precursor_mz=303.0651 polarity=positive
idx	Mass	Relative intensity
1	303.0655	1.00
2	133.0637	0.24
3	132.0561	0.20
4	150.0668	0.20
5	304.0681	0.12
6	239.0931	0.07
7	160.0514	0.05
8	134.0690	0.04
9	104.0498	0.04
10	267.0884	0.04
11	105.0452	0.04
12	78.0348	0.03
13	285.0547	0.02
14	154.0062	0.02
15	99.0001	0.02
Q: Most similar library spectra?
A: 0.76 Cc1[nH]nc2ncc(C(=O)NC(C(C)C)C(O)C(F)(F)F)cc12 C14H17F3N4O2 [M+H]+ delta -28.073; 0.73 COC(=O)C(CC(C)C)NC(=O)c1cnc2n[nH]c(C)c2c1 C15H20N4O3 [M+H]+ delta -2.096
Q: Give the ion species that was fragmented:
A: [M+H]+
Q: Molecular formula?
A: C14H11ClN4O2
Q: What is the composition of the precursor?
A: C14H12ClN4O2+
Q: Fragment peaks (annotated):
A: 267.0884 C14H11N4O2+; 239.0931 C13H11N4O+; 160.0514 C8H6N3O+; 132.0561 C7H6N3+
Q: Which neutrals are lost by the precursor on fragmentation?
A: ClH (hydrogen chloride) to 267.0884
Q: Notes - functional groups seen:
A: amide; phenol; benzene ring; pyridine; pyrazole; aryl chloride
Q: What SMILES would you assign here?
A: c1(NC(=O)c2cnc3n[nH]c(C)c3c2)cccc(Cl)c1O
Q: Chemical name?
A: N-(3-chloro-2-hydroxyphenyl)-3-methyl-2H-pyrazolo[3,4-b]pyridine-5-carboxamide
Q: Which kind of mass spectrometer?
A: Bruker timsTOF Pro 2
Q: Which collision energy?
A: 20/40/60 eV combined
Q: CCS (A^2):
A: 173.2
